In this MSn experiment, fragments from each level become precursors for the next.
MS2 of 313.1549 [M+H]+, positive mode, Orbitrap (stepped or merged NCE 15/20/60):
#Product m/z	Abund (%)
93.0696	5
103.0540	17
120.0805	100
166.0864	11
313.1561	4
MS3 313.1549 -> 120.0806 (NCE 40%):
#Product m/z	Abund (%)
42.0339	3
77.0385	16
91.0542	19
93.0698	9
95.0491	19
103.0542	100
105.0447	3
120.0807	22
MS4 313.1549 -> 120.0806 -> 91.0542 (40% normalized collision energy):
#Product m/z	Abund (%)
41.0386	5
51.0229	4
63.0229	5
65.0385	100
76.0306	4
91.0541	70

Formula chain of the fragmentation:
C18H21N2O3+ -(C10H11NO3)-> C8H10N+ -(CH3N)-> C7H7+
1. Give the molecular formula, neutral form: C18H20N2O3
2. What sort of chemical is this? Organic acids and derivatives > Carboxylic acids and derivatives > Amino acids, peptides, and analogues
3. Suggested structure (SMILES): NC(Cc1ccccc1)C(=O)NC(Cc1ccccc1)C(=O)O
4. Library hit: H-phe-phe-oh
